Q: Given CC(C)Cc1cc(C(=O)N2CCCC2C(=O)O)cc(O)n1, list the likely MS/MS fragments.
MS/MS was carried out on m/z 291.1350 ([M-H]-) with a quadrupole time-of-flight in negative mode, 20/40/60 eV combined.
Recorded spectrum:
- Major, >30%: 150.0926 [C9H12NO-], 219.1503 [C13H19N2O-], 247.1455 [C14H19N2O2-], 291.1355 [C15H19N2O4-]
- Moderate, 5-30%: 108.0447 [C6H6NO-], 122.0971 [C8H12N-], 191.1189 [C11H15N2O-], 205.0981 [C11H13N2O2-], 245.1287 [C14H17N2O2-]
- Minor, <5%: 107.0370, 161.0726 [C9H9N2O-], 204.0911 [C11H12N2O2-], 217.1345 [C13H17N2O-], 219.1135 [C12H15N2O2-], 229.1341 [C14H17N2O-], 231.1140 [C13H15N2O2-]
